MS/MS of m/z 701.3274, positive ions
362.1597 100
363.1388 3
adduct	[2M+Na]+
formula	C18H21N5O2
instrument	Bruker timsTOF Pro 2
collision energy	60 eV
ccs	256.9
